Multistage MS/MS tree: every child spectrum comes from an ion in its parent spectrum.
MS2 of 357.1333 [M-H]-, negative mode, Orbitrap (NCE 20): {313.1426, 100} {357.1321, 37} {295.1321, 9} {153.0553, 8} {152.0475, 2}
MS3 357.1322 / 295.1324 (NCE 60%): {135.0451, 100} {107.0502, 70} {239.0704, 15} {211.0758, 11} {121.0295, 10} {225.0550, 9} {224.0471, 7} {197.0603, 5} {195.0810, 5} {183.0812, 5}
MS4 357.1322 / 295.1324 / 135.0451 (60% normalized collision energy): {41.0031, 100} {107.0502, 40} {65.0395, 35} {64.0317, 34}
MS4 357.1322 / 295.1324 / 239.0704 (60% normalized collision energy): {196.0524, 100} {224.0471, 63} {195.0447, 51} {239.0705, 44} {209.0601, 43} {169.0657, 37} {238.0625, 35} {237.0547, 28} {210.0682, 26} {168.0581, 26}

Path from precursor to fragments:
C20H21O6-, minus CH2O3 gives C19H19O3-, minus C11H12O gives C8H7O2-
C20H21O6-, minus CH2O3 gives C19H19O3-, minus C4H8 gives C15H11O3-
Elemental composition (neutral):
C20H22O6
Which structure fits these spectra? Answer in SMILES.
C(C=C(C)C)c1ccc(Oc2c(O)cc(C)cc2CO)c(C(=O)O)c1O
What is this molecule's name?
2-Hydroxy-6-[2-hydroxy-6-(hydroxymethyl)-4-methyl-phenoxy]-3-(3-methylbut-2-enyl)benzoic acid
Found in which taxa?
Trichoderma harzianum, Talaromyces pinophilus
